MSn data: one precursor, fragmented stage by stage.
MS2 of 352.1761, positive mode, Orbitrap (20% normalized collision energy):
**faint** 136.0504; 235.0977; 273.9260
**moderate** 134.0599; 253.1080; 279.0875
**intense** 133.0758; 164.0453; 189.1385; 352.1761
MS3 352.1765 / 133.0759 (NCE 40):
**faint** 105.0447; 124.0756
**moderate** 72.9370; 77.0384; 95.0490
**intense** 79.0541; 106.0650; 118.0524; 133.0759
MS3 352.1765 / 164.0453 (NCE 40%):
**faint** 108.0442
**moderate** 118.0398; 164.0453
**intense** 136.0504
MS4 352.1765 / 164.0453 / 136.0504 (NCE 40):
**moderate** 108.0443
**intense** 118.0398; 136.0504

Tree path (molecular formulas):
C19H22N5O2+, minus C11H13N3O2 gives C8H9N2+
ADDUCT	[M+H]+
FORMULA	C19H21N5O2
SMILES	Cc1cc(C(=O)NCC(C)C)ccc1NC(=O)c1ccc2[nH]ncc2n1
